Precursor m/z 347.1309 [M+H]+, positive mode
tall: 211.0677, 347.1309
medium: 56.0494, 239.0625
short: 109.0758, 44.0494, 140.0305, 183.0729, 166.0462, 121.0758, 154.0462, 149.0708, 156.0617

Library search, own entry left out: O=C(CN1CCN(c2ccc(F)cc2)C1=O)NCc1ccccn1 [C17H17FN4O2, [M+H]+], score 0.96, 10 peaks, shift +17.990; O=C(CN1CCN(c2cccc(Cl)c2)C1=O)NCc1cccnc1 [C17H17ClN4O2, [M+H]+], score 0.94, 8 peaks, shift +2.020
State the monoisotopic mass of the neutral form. 346.1241
Possible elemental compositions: C17H16F2N4O2 (-1.5 ppm), C20H23FS2 (+3.2 ppm), C9H24Cl2N8S (+4.2 ppm); 43 CHNOPSFCl formulas within 5 ppm
Which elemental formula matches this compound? C17H16F2N4O2
m/z 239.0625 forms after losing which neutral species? C6H8N2
Structure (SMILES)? Cc1ccnc(NC(=O)CN2CCN(c3ccc(F)c(F)c3)C2=O)c1
Instrument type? Orbitrap ID-X
Collision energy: merged NCE 20/30/60
